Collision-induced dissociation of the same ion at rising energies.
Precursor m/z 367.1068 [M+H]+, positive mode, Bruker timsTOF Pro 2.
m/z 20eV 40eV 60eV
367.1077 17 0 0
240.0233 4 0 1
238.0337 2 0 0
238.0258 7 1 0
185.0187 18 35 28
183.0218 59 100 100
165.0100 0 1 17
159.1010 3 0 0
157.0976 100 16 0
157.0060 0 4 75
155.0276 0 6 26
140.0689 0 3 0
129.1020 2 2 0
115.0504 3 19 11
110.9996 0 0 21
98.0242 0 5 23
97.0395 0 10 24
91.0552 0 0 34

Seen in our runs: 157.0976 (C7H13N2O2+) tops the low-energy scan, 183.0218 (C9H8ClO2+) tops the high-energy scan.
1. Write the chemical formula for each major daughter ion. 183.0218 C9H8ClO2+, 165.0100 C9H6ClO+, 157.0976 C7H13N2O2+, 157.0060 C7H6ClO2+, 155.0276 C8H8ClO+, 115.0504 C4H7N2O2+, 110.9996 C6H4Cl+, 98.0242 C4H4NO2+
2. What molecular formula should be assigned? C17H19ClN2O5
3. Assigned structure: O1CCOc2cc(CC(=O)NC3CC(=O)N(C(C)C)C3=O)cc(Cl)c21
4. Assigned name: 2-(8-chloro-2,3-dihydro-1,4-benzodioxin-6-yl)-N-[2,5-dioxo-1-(propan-2-yl)pyrrolidin-3-yl]acetamide
